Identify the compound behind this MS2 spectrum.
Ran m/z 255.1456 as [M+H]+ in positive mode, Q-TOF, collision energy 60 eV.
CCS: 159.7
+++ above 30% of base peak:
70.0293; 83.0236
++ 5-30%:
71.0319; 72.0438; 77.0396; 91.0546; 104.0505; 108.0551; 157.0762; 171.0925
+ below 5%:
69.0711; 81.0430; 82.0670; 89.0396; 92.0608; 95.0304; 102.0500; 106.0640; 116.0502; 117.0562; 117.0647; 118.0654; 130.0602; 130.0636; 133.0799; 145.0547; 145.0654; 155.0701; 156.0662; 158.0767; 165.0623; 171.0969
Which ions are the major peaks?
117.0647 C4H9N2O2+, 106.0640 C7H8N+, 83.0236 C3H3N2O+, 72.0438 C3H6NO+, 70.0293 C3H4NO+
What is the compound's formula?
C11H18N4O3
rdbe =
5
Can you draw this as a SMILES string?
CCC1CN(C(=O)NCc2nc(C)no2)CCO1
